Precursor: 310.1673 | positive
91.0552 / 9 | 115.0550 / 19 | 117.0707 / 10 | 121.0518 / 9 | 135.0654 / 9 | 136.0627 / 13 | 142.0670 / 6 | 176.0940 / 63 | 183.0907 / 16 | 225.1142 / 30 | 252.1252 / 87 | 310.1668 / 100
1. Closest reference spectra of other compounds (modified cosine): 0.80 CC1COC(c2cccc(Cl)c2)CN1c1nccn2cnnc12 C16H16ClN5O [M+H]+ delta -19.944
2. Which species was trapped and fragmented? [M+H]+
3. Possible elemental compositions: C14H20FN5O2 (-0.3 ppm), C14H28FNOS2 (+1.3 ppm), C15H24N3O2P (-1.9 ppm), C17H19N5O (+3.4 ppm), C15H29Cl2NO (-8.4 ppm); 20 CHNOPSFCl formulas within 10 ppm
4. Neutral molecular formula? C17H19N5O
5. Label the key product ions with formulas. 252.1252 C14H14N5+, 176.0940 C8H10N5+, 136.0627 C5H6N5+, 117.0707 C9H9+, 115.0550 C9H7+
6. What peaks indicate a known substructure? 91.0552 = benzyl/tropylium
7. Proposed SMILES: Cc1ccccc1C1CN(c2nccn3cnnc23)C(C)CO1
8. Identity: 5-methyl-2-(2-methylphenyl)-4-{[1,2,4]triazolo[4,3-a]pyrazin-8-yl}morpholine
9. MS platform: Bruker timsTOF Pro 2
10. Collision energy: stepped 20/40/60 eV
